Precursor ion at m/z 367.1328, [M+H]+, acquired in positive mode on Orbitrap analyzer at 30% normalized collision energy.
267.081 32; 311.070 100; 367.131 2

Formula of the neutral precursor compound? C17H20ClFN4O2. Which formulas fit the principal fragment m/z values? 311.070 C13H13ClFN4O2+, 267.081 C12H13ClFN4+. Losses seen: C4H8 (butene) to 311.070, C5H8O2 (a Boc group, as isobutene + CO2) to 267.081. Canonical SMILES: CC(C)(C)OC(=O)N1CCN(c2ncnc3c(F)cc(Cl)cc23)CC1. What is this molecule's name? tert-Butyl 4-(6-chloro-8-fluoroquinazolin-4-yl)piperazine-1-carboxylate.
